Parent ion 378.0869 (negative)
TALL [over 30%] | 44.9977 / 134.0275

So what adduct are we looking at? [M+Cl]-. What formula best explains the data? C12H20F3N3O3S. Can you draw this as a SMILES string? O=C(NCC1CCN(CC(F)(F)F)C1)N1CCS(=O)(=O)CC1. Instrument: Orbitrap ID-X. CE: NCE 30%.
